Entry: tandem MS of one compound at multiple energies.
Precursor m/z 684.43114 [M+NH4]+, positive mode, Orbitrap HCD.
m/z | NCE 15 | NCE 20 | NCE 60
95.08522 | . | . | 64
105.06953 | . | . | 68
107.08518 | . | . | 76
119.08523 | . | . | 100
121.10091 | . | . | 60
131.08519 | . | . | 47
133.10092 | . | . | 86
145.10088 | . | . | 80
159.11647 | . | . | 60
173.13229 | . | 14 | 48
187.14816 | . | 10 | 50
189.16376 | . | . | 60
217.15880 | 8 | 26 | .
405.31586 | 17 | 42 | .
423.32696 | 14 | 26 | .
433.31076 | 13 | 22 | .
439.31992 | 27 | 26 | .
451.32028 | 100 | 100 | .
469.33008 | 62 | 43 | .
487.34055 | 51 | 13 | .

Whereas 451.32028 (C30H43O3+) is the most intense fragment under gentle conditions, 119.08523 (C9H11+) prevails under harsh ones.
1. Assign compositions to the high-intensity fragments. 487.34055 C30H47O5+, 469.33008 C30H45O4+, 451.32028 C30H43O3+, 439.31992 C29H43O3+, 433.31076 C30H41O2+, 423.32696 C29H43O2+, 405.31586 C29H41O+, 217.15880 C15H21O+
2. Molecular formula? C36H58O11
3. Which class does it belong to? Terpene glycosides
4. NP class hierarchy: Terpenoids / Triterpenoids / Oleanane triterpenoids
5. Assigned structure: C1C=C2C3CC(C)(C)CCC3(C(=O)OC3OC(CO)C(O)C(O)C3O)CCC2(C)C2(C)CC(O)C3C(C)(CO)C(O)C(O)CC3(C)C12
6. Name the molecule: chebuloside II
7. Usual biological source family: Combretaceae
